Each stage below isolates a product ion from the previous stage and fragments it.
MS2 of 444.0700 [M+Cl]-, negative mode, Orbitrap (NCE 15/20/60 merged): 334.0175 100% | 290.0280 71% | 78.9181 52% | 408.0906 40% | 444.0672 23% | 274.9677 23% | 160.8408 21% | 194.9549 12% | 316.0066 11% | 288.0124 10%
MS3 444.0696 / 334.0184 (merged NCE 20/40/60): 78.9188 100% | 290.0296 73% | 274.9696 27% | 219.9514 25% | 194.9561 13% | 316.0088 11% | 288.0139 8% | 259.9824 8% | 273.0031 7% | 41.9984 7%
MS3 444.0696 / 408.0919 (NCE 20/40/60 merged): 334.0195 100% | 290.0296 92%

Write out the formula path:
C18H24BrClN3O3-, minus C4H11ClO gives C14H13BrN3O2-
C18H24BrClN3O3-, minus ClH gives C18H23BrN3O3-
Anyone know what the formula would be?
C18H24BrN3O3
Output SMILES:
CC(C)(C)OC(=O)N1C2CCC(C2)C1C(=O)Nc1ccc(Br)cc1N
